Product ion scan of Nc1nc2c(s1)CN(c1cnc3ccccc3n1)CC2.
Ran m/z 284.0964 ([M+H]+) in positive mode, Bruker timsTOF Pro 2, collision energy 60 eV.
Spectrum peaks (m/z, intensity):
**STRONG (30-100%)** 129.045 [C8H5N2+]; 127.033 [C5H7N2S+]; 102.034; 100.022
**MEDIUM (5-30%)** 131.060 [C8H7N2+]; 85.010; 68.050
